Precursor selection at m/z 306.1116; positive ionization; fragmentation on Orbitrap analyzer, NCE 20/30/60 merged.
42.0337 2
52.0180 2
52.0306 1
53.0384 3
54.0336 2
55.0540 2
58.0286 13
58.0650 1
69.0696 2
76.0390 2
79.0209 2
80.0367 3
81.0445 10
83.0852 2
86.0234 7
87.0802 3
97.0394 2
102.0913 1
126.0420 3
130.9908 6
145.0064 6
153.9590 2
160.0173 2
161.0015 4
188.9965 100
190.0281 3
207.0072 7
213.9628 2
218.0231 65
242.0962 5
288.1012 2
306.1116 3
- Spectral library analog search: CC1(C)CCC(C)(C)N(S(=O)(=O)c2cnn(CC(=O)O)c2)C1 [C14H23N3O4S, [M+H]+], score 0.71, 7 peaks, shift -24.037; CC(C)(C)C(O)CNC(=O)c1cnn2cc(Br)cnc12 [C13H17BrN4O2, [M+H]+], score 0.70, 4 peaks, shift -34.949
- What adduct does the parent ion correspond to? [M+H]+
- Formula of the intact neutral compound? C11H19N3O5S
- Structure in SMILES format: CC(C)C(C)(O)CNS(=O)(=O)c1cnn(CC(=O)O)c1
